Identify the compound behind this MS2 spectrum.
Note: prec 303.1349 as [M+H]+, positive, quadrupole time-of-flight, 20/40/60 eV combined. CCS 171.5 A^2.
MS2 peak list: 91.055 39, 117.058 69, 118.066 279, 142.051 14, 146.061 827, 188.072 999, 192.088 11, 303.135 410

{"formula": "C16H18N2O4", "groups": "carboxylic acid, amide, benzene ring, pyrrolidine", "smiles": "CC(=O)N1CCc2cc(C(=O)N3CCC(C(=O)O)C3)ccc21", "name": "1-(1-acetyl-2,3-dihydro-1H-indole-5-carbonyl)pyrrolidine-3-carboxylic acid"}
